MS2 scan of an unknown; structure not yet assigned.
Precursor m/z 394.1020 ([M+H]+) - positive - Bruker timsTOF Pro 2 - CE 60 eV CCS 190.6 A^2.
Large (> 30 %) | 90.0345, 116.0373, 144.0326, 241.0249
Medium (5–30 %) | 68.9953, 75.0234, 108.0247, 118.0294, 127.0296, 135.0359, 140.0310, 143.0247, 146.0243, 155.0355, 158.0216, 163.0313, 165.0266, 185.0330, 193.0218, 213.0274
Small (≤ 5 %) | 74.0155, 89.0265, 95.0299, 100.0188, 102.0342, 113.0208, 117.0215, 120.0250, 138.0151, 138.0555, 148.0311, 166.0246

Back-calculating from [M+H]+, 394.1020 - 1.0073 yields a neutral mass of 393.0947 Da.
Mass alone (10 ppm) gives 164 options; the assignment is C18H14F3N3O4, error +2.8 ppm, RDBE 12.
Fragment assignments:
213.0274 C9H4F3N2O+, loss of C9H11NO3
185.0330 C8H4F3N2+, loss of C10H11NO4
138.0555 C7H8NO2+, loss of C11H7F3N2O2
127.0296 C8H3N2+, loss of C10H12F3NO4
116.0373 C7H4N2+, loss of C11H11F3NO4
75.0234 C6H3+, loss of C12H12F3N3O4
68.9953 CF3+, loss of C17H15N3O4
This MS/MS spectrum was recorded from COc1ccc(OC)c(NC(=O)c2ccc(-c3noc(C(F)(F)F)n3)cc2)c1, which has the formula C18H14F3N3O4.
